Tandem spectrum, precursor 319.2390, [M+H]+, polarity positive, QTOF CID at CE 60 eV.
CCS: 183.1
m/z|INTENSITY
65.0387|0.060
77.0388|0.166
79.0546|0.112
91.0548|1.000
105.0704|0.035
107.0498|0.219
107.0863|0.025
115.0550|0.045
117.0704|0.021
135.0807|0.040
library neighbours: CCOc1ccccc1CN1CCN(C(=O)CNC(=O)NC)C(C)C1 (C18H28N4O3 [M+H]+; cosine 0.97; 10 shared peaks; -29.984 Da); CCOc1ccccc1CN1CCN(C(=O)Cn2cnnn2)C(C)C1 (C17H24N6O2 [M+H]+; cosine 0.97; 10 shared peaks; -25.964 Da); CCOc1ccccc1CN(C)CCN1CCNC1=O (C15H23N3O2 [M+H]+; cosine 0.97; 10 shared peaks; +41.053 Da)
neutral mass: 318.2307
formula: C19H30N2O2
diagnostic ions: 91.0548 = benzyl/tropylium, 77.0388 = phenyl
smiles: CCOc1ccccc1CN(C)CC(=O)NCC1CCCCC1
